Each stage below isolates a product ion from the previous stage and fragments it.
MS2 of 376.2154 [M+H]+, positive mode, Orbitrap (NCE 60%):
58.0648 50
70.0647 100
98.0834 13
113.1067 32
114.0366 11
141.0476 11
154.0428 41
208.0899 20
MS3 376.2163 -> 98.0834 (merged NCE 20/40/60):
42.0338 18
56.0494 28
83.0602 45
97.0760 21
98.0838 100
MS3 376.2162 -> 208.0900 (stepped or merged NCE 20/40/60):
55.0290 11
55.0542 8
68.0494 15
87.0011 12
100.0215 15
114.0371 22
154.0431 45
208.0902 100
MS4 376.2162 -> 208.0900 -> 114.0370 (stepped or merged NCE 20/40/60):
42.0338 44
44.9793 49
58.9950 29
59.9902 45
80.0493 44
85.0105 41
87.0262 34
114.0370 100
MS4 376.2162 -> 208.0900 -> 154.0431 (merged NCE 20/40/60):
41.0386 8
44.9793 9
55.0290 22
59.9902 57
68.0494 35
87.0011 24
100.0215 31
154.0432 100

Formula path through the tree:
C19H30N5OS+ -(C14H20N3OS)-> C5H10N2+
C19H30N5OS+ -(C9H16N2O)-> C10H14N3S+ -(C4H6)-> C6H8N3S+
What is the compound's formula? C19H29N5OS
Identify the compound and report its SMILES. CN1CCN(CC#CCOC2CCN(c3nc(C4CC4)ns3)CC2)CC1
